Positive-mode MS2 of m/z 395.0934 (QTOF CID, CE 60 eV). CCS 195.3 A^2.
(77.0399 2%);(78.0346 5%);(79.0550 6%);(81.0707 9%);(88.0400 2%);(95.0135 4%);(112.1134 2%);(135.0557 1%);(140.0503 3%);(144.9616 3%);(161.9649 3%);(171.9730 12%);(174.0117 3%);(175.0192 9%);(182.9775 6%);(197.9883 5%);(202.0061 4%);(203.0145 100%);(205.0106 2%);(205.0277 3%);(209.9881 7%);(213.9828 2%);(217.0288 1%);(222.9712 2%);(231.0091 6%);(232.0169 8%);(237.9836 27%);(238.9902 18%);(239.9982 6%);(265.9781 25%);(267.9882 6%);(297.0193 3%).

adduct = [M+H]+
candidate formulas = C19H20Cl2N2O3 (+2.6 ppm), C14H25ClF2O4S2 (+2.6 ppm), C25H15ClN2O (-3.0 ppm), C14H18F3N4O2PS (+5.3 ppm); 202 CHNOPSFCl formulas within 10 ppm
formula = C19H20Cl2N2O3
precursor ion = C19H21Cl2N2O3+
fragments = 265.9781 C12H6Cl2NO2+, 239.9982 C11H8Cl2NO+, 237.9836 C11H6Cl2NO+, 232.0169 C12H7ClNO2+, 209.9881 C10H6Cl2N+, 81.0707 C6H9+, 79.0550 C6H7+, 78.0346 C5H4N+
smiles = CN(CC1(O)CCCC1)C(=O)c1ccc(Oc2cccc(Cl)c2Cl)nc1
